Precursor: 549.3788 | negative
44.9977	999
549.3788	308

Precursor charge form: [M+HCOO]-
Possible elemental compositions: C32H53FOS (+1.0 ppm), C25H45FN10 (-1.3 ppm), C31H52O5 (-1.7 ppm), C27H48N6O3 (+3.6 ppm), C28H53FO6 (-4.0 ppm); 20 CHNOPSFCl formulas within 5 ppm
Identify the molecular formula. C31H52O5
What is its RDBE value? 6
Identify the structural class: Lipids and lipid-like molecules > Prenol lipids
Resolved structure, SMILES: C1(C(C)CC(O)C(O)C(C)(C)OC)=C2CC(O)C3C4(C)CCC(=O)C(C)(C)C4CCC3(C)C2(C)CC1
Compound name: 25-MethoxyalisolA
Taxa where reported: Alisma plantago-aquatica
Which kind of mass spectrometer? Orbitrap ID-X
Which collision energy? 20% (normalized)
